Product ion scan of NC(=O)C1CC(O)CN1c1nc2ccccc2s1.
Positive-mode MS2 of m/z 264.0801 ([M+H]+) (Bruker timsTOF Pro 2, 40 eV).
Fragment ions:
> 30 %: m/z 201.048 [C11H9N2S+]; 219.059 [C11H11N2OS+]
5–30 %: m/z 109.011; 150.032; 163.033 [C8H7N2S+]; 174.038 [C10H8NS+]; 175.033 [C9H7N2S+]; 191.064 [C10H11N2S+]
≤ 5 %: m/z 136.022 [C7H6NS+]
